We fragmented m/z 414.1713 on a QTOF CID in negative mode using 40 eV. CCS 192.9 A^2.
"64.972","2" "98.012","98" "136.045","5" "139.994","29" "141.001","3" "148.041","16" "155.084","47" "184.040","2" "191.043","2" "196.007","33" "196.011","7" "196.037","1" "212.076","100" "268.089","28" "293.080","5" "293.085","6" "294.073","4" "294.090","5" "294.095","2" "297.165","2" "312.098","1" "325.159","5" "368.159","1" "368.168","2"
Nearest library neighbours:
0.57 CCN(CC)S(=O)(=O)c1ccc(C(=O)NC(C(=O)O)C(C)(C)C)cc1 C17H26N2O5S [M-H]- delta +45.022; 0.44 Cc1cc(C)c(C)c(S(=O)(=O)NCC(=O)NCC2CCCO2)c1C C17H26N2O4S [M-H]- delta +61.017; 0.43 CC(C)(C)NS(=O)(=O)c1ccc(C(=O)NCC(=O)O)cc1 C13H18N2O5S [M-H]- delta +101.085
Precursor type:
[M+HCOO]-
Formula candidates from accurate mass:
C17H27N3O4S (+2.4 ppm), C16H29ClFNO5 (+3.4 ppm), C15H24FN7OS (-4.4 ppm); 61 CHNOPSFCl formulas within 10 ppm
Give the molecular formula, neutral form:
C17H27N3O4S
In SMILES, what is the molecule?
CCN(CC)S(=O)(=O)c1ccc(C(=O)N(CC(N)=O)C(C)(C)C)cc1
